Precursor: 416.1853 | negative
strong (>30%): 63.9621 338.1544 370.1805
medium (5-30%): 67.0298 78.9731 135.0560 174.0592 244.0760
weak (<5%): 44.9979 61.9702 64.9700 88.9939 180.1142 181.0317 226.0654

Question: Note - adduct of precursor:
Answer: [M+HCOO]-
Question: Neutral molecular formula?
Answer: C17H29N3O4S
Question: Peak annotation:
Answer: 370.1805 C17H28N3O4S-; 338.1544 C16H24N3O3S-; 63.9621 O2S-
Question: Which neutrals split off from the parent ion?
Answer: CH2O2 (formic acid from the adduct) to 370.1805
Question: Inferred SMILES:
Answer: COC1(CS(=O)(=O)NC2CC(Cn3cccn3)CC2O)CCCCC1
Question: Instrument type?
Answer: Orbitrap ID-X, MSn scans merged into one pseudo-MS2
Question: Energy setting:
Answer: stepped or merged NCE 15/20/40/60
